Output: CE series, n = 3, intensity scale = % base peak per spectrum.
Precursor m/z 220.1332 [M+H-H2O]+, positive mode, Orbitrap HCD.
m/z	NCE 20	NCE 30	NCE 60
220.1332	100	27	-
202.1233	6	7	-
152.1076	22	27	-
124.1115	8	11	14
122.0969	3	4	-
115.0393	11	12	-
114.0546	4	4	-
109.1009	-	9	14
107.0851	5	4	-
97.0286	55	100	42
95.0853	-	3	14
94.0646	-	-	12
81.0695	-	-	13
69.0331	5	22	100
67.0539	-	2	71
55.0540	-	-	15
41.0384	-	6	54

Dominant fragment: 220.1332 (C13H18NO2+) at low energy, 69.0331 (C4H5O+) at high energy.
Label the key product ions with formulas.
152.1076 C9H14NO+, 124.1115 C8H14N+, 109.1009 C8H13+, 97.0286 C5H5O2+, 95.0853 C7H11+, 94.0646 C6H8N+, 81.0695 C6H9+, 69.0331 C4H5O+
What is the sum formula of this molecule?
C13H19NO3
Putative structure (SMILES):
O=C(O)C1(C(=O)N2CC3CCCCC3C2)CC1
